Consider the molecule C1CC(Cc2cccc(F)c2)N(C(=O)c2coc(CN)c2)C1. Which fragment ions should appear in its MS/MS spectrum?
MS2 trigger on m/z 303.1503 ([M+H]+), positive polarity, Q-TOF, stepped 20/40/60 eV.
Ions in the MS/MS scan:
303.1509 : 100
124.0396 : 93
96.0449 : 48
109.0451 : 26
95.0132 : 13
109.0293 : 13
135.0606 : 13
274.1257 : 11
115.0557 : 7
78.0343 : 5
68.0498 : 5
286.1238 : 5
148.0691 : 3
146.0533 : 3
162.0795 : 3
193.0965 : 3
CCS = 167.4
